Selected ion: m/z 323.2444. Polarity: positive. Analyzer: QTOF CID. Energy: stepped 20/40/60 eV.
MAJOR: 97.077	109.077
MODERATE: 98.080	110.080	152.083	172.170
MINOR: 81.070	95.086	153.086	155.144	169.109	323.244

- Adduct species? [M+H]+
- The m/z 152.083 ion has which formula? C7H10N3O+
- Which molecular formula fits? C17H30N4O2
- How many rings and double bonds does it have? 5
- Identify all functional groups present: urea, pyrazole
- Canonical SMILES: CCC(CC)C1CC(NC(=O)NCc2cnn(C)c2C)CCO1
